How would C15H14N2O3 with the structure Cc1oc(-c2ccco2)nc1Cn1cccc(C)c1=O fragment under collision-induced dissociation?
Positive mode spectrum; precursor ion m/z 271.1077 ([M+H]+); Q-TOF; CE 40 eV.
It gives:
30-100%: 94.0289, 162.0553. 5-30%: 69.0338. 0-5%: 95.0127, 110.0604.
Collision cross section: 158.7
